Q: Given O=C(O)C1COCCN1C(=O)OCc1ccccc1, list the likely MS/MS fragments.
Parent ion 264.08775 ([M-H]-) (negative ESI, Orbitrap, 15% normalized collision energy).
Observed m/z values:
<Mz>264.08670 190.08633 156.02934 112.03975 107.04961 68.04997</Mz>
<rel_int>17 3 100 13 4 19</rel_int>
